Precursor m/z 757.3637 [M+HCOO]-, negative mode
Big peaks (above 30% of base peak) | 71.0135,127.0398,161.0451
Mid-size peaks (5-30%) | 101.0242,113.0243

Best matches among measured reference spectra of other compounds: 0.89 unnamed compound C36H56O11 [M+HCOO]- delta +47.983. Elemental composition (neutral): C36H56O14. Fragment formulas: 161.0451 C6H9O5-; 127.0398 C6H7O3-; 71.0135 C3H3O2-. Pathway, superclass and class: Terpenoids > Steroids. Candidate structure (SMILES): COC1C(O)C(OC2CC(O)C3(C)C(CCC4C3CCC3(C)C(C5=CC(=O)OC5)CCC43O)C2)OC(C)C1OC1OC(CO)C(O)C(O)C1O. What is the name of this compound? Acobioside a. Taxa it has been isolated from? Acokanthera oblongifolia. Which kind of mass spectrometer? Orbitrap ID-X. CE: 20% (normalized).
